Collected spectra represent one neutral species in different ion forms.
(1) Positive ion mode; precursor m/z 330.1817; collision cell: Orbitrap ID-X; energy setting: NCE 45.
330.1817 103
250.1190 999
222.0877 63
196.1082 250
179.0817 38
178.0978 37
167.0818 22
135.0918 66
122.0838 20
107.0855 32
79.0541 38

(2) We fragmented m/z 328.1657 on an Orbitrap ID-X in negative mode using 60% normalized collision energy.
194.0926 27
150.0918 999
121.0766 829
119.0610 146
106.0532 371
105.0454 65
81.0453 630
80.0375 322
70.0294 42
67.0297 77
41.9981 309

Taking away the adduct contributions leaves 329.1744 from 330.1817 as [M+H]+, 329.1730 from 328.1657 as [M-H]-.
Formula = C18H23N3O3
Fragments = from the [M-H]- precursor, 150.0918 C9H12NO-; 121.0766 C7H9N2-; 106.0532 C6H6N2-; 81.0453 C4H5N2-; 80.0375 C4H4N2-
Smiles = Cn1cncc1C1CN(C(=O)C2CC3C=CC2CC3)CC1C(=O)O
